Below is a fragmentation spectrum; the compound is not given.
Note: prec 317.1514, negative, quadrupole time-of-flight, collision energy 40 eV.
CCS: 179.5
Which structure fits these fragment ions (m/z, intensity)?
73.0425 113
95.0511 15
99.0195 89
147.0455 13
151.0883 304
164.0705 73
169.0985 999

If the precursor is [M-H]-, then M = 317.1514 + 1.0073 = 318.1587 Da.
Of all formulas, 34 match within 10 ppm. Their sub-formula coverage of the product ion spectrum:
C10H22N8O2S +0.1 ppm, 100%
C17H22N2O4 +2.3 ppm, 100%
C11H23N6O3P +5.5 ppm, 100%
Parsimony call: C17H22N2O4 (+2.3 ppm, RDBE 8) beats C10H22N8O2S, which covers the fragments equally but needs more heteroatom kinds.
Assigned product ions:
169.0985 C8H13N2O2-, loss of C9H8O2
164.0705 C9H10NO2-, loss of C8H11NO2
151.0883 C8H11N2O-, loss of C9H10O3
99.0195 C3H3N2O2-, loss of C14H18O2
73.0425 C2H5N2O-, loss of C15H16O3
Annotated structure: 3-[2-(2-oxoazepan-1-yl)acetamido]-3-phenylpropanoic acid (C17H22N2O4), O=C(O)CC(NC(=O)CN1CCCCCC1=O)c1ccccc1
